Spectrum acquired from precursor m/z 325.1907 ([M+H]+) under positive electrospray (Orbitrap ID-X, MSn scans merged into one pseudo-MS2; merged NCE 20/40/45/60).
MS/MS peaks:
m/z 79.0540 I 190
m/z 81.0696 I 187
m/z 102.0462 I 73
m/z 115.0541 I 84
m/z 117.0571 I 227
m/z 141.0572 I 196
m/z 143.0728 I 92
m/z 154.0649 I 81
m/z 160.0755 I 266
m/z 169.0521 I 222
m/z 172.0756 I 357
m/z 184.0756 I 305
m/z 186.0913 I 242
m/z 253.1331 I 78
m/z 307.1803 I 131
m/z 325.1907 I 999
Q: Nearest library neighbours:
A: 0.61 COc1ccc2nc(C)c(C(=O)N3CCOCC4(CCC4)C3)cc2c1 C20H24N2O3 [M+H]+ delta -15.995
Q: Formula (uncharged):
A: C20H24N2O2
Q: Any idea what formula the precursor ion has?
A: C20H25N2O2+
Q: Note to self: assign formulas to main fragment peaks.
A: 186.0913 C12H12NO+, 184.0756 C12H10NO+, 172.0756 C11H10NO+, 169.0521 C11H7NO+, 160.0755 C10H10NO+, 141.0572 C10H7N+, 117.0571 C8H7N+, 79.0540 C6H7+
Q: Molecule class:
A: Cinchona alkaloids
Q: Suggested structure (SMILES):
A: C=CC1CN2CCC1CC2C(O)c1ccnc2ccc(OC)cc12
Q: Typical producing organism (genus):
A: Cinchona
